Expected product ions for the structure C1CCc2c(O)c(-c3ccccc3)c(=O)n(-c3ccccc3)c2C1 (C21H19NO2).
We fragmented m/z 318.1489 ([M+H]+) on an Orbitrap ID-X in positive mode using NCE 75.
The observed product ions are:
- 91.0538 | 98
- 118.0647 | 90
- 141.0694 | 100
- 182.0595 | 39
- 196.0752 | 60
- 197.0957 | 36
- 318.1488 | 63
